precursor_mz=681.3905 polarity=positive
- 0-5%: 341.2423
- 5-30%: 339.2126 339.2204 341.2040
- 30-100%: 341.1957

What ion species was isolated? [2M+H]+
What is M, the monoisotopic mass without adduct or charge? 340.1899
Best-fit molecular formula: C19H24N4O2
Instrument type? Bruker timsTOF Pro 2
Energy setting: 20 eV
CCS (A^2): 262.9
